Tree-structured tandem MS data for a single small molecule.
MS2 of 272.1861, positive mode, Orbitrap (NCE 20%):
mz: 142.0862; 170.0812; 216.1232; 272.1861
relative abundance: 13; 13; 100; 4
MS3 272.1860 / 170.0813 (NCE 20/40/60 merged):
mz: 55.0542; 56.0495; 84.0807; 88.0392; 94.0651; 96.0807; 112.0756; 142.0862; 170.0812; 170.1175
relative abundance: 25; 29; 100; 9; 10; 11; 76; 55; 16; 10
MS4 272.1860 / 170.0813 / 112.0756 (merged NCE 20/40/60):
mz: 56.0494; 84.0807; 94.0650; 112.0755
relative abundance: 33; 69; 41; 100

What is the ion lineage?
C14H26NO4+, minus C6H14O gives C8H12NO3+, minus C2H2O2 gives C6H10NO+
{"adduct": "[M+H]+", "formula": "C14H25NO4", "smiles": "CCOC(=O)C1CCN(C(=O)COC(C)CC)CC1"}
